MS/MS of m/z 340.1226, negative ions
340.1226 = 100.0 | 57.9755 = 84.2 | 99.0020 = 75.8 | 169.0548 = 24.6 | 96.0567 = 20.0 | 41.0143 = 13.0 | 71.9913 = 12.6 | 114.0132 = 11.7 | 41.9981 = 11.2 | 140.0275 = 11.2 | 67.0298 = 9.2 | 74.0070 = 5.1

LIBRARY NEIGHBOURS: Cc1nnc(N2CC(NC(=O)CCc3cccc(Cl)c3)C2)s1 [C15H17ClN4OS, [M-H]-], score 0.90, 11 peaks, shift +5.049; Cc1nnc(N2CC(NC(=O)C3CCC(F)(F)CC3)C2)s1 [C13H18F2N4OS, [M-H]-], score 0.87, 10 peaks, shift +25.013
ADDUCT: [M-H]-
FORMULA: C17H19N5OS
DIAGNOSTIC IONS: 41.9981 = cyanate
SMILES: Cc1nnc(N2CC(NC(=O)Cc3cn(C)c4ccccc34)C2)s1
INSTRUMENT: Orbitrap ID-X, MSn scans merged into one pseudo-MS2
COLLISION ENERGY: NCE 20/30/40/60 merged
